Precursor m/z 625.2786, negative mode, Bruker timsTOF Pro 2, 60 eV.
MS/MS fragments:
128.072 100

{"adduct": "[2M-H]-", "formula": "C17H19N3O3", "smiles": "CC1(C(=O)O)CCN(C(=O)Cc2ccc(-n3cccn3)cc2)C1"}
